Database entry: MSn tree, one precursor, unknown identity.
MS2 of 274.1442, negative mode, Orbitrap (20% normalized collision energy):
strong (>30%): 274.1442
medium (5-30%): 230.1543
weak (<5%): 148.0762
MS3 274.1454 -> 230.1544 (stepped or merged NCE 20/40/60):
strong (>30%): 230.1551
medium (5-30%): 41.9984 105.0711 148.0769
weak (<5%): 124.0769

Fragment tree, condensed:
C16H20NO3- -(CO2)-> C15H20NO-
- Determine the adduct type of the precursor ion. [M-H]-
- MolecularFormula: C16H21NO3
- Tentative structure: Cc1cccc(C(=O)N2CCC(CC(=O)O)CC2)c1C
